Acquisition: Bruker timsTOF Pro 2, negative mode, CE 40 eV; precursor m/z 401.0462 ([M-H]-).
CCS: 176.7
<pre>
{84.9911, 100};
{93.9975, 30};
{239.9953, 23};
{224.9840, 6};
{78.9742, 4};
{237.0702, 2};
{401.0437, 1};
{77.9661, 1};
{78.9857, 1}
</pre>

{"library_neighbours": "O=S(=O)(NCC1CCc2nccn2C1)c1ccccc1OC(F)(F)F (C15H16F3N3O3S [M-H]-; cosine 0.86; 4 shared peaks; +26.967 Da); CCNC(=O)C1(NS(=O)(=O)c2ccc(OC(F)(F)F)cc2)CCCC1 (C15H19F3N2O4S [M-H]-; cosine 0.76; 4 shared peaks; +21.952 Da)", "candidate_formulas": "C13H17F3N2O5S2 (+0.9 ppm), C18H11F5O5 (+2.0 ppm), C24H12F2O2S (+2.2 ppm), C21H10F4O4 (+4.9 ppm), C9H19ClF3N4O4PS (+7.3 ppm); 263 CHNOPSFCl formulas within 10 ppm", "formula": "C13H17F3N2O5S2", "precursor_ion": "C13H16F3N2O5S2-", "smiles": "CS(=O)(=O)NC1CCCN(S(=O)(=O)c2ccccc2OC(F)(F)F)C1"}
